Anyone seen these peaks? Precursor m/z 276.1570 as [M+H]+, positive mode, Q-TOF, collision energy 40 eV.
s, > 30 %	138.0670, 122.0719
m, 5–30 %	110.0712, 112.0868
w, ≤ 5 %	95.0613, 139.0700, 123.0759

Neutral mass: 275.1495
Write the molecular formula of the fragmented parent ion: C12H18N7O+
Assigned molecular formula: C12H17N7O
Which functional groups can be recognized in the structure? urea; pyrazole
What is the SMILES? c12ncnn1CCCC2NC(=O)Nc1cc(C)nn1C
